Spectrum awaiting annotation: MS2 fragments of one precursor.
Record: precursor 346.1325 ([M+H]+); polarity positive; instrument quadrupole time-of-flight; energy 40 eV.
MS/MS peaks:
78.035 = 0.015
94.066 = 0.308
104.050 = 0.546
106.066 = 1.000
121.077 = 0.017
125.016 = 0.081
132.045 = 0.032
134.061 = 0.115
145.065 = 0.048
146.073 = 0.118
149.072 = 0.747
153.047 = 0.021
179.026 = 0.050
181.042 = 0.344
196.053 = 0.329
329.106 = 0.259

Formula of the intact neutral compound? C18H20ClN3O2
Predicted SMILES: c12ccc(Cl)cc1OCCCC2NC(=O)C(N)Cc1ccncc1
